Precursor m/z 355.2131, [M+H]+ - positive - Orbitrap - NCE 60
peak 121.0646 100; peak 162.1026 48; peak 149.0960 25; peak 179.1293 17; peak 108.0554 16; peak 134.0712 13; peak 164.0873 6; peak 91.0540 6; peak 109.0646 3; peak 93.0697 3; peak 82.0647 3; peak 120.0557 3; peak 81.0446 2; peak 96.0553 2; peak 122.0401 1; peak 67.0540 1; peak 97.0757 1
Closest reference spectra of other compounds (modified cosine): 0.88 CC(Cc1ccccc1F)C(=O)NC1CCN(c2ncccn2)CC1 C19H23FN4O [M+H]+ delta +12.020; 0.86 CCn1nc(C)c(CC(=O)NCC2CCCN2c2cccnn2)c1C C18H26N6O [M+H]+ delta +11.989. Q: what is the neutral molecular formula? C20H26N4O2. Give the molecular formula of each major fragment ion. 179.1293 C9H15N4+, 162.1026 C9H12N3+, 149.0960 C10H13O+, 121.0646 C8H9O+, 108.0554 C5H6N3+. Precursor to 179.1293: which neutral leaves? C11H12O2. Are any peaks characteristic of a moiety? 91.0540 = benzyl/tropylium. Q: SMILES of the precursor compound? CCC(C(=O)NC1CCCN(c2cccnn2)C1)c1ccc(OC)cc1. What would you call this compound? 2-(4-methoxyphenyl)-N-[1-(pyridazin-3-yl)piperidin-3-yl]butanamide.
